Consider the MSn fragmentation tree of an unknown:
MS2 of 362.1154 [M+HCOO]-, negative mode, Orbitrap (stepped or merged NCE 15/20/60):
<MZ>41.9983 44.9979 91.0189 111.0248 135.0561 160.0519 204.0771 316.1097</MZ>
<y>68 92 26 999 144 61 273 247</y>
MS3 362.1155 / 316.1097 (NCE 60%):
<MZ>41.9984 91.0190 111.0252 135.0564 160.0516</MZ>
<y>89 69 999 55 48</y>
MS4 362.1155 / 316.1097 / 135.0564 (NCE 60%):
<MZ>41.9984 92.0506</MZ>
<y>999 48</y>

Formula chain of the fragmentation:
C17H17FN3O5-, minus CH2O2 gives C16H15FN3O3-, minus C9H8FNO2 gives C7H7N2O-
What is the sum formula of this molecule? C16H16FN3O3. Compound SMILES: N(C(=O)NCCOc1ccc(F)cc1)c1cccc(C(N)=O)c1.
